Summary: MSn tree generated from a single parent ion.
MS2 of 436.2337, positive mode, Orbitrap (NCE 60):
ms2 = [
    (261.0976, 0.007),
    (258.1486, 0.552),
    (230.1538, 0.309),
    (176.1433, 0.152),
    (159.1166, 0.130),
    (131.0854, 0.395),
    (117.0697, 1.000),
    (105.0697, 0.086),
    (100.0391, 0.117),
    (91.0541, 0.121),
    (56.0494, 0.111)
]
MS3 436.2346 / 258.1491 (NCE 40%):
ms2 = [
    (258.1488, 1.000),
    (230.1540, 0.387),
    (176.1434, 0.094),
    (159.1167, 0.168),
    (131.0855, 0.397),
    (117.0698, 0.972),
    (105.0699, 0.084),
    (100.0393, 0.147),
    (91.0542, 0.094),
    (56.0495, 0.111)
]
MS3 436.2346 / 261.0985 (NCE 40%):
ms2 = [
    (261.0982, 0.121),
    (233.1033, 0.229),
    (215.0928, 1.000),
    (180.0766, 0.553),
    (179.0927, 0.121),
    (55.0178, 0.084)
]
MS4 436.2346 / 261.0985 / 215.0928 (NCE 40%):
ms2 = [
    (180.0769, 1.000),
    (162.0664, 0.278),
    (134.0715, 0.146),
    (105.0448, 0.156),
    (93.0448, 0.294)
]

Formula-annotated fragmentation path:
C24H30N5O3+, minus C8H10N4O gives C16H20NO2+
C24H30N5O3+, minus C12H17N gives C12H13N4O3+, minus CH2O2 gives C11H11N4O+
PRECURSOR_TYPE:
[M+H]+
So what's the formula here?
C24H29N5O3
Give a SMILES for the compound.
Cn1c(=O)n(C)c2nc(NC(=O)CCC(=O)N3CCC(C)(c4ccccc4)CC3)ccc21
